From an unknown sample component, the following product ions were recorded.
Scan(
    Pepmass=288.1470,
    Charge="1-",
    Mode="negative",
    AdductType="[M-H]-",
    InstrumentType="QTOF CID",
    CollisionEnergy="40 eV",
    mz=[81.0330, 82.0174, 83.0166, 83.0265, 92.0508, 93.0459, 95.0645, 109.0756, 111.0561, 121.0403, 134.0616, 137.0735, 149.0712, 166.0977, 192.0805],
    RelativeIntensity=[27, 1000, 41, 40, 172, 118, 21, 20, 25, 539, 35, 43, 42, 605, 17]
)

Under [M-H]-, neutral M equals 288.1470 + 1.0073 = 289.1543 Da.
Mass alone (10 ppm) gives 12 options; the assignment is C14H19N5O2, error +1.4 ppm, RDBE 8.
So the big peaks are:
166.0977 C8H12N3O-, loss of C6H6N2O
149.0712 C8H9N2O-, loss of C6H9N3O
137.0735 C7H9N2O-, loss of C7H9N3O
121.0403 C6H5N2O-, loss of C8H13N3O
93.0459 C5H5N2-, loss of C9H13N3O2
92.0508 C6H6N-, loss of C8H12N4O2
83.0265 C3H3N2O-, loss of C11H15N3O
Hence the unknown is Cn1nccc1CC(=O)NC1CCCC1Oc1cn[nH]c1, corresponding to C14H19N5O2.
